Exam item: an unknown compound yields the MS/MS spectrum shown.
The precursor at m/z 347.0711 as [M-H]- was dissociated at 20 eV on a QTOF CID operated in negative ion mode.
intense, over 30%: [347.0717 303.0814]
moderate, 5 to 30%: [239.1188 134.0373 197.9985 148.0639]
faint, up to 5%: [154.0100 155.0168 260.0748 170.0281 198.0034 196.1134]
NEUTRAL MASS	348.0780
PRECURSOR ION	C16H15N2O5S-
FRAGMENTS	303.0814 C15H15N2O3S-; 197.9985 C8H6O4S-; 154.0100 C7H6O2S-; 148.0639 C8H8N2O-; 134.0373 C8H6O2-
NEUTRAL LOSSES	CO2 (carbon dioxide) to 303.0814
FORMULA	C16H16N2O5S
RDBE	10
GROUPS	carboxylic acid; amide; aniline nitrogen; sulfonamide; benzene ring
SMILES	Cc1cc(C(=O)O)ccc1S(=O)(=O)N(C)c1ccc(C(N)=O)cc1
